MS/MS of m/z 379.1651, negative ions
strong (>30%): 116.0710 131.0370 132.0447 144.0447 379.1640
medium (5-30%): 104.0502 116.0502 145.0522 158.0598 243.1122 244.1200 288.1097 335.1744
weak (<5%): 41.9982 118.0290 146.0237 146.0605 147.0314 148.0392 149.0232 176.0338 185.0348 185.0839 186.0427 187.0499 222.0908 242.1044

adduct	[M-H]-
formula	C22H24N2O4
smiles	CC(C)C(NC(=O)Cn1ccc2ccc(OCc3ccccc3)cc21)C(=O)O
instrument	Orbitrap ID-X, MSn scans merged into one pseudo-MS2
collision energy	merged NCE 20/30/40/60
